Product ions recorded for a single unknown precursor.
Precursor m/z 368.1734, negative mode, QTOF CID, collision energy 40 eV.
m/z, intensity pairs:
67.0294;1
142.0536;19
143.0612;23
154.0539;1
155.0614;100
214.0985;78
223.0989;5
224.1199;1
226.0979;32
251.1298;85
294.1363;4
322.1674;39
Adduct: [M+HCOO]-
Neutral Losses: CH2O2 (formic acid from the adduct) to 322.1674
Formula: C18H21N5O
Smiles: c1cccc2nc(NCc3ccnn3CC)cc(C(=O)NCC)c12
